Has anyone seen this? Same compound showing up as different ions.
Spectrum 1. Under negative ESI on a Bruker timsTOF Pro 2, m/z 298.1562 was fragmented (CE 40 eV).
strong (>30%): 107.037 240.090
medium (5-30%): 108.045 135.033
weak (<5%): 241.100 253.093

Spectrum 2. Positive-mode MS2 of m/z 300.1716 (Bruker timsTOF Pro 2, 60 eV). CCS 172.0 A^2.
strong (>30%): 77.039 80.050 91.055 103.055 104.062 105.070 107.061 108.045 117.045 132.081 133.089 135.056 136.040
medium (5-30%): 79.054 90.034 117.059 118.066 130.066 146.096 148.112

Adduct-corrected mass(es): 299.1635 from 298.1562 as [M-H]-, 299.1643 from 300.1716 as [M+H]+.
formula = C17H21N3O2
fragments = from the [M-H]- precursor, 240.090 C14H12N2O2-; 135.033 C7H5NO2-; 108.045 C6H6NO-; 107.037 C6H5NO-
smiles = c1cccc(C(CN(C)C)NC(=O)c2ccc(C)[nH]c2=O)c1
name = N-[2-(dimethylamino)-1-phenylethyl]-6-methyl-2-oxo-1,2-dihydropyridine-3-carboxamide
